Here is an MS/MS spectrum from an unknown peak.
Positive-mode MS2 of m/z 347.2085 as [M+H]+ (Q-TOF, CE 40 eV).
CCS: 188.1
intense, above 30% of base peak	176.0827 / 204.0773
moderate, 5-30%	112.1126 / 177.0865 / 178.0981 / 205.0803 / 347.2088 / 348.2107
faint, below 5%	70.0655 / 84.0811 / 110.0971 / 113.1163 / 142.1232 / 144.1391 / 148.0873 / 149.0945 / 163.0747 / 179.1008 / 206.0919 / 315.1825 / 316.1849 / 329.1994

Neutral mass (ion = [M+H]+): 347.2085 - 1.0073 = 346.2012 Da.
We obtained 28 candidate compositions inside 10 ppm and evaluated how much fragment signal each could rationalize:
C18H26N4O3 +2.1 ppm, 87%
C14H30F3N2O2P +4.4 ppm, 83%
C14H22N10O +9.9 ppm, 86%
Both C18H26N4O3 and C14H22N10O annotate the same product ions, yet the formula is C18H26N4O3 (+2.1 ppm, RDBE 8).
Subformula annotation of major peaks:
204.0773 C10H10N3O2+, loss of C8H17NO
178.0981 C9H12N3O+, loss of C9H15NO2
176.0827 C9H10N3O+, loss of C9H17NO2
142.1232 C8H16NO+, loss of C10H11N3O2
112.1126 C7H14N+, loss of C11H13N3O3
Putative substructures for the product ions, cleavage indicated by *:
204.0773 *C(=O)Cc1c(C)nc2cc(=O)[nH]n2c1C
178.0981 *Cc1c(C)nc2cc(=O)[nH]n2c1C
176.0827 *Cc1c(C)nc2cc(=O)[nH]n2c1C
142.1232 *N1CCC(OC)C(C)(C)C1
Candidate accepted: COC1CCN(C(=O)Cc2c(C)nc3cc(=O)[nH]n3c2C)CC1(C)C, C18H26N4O3.
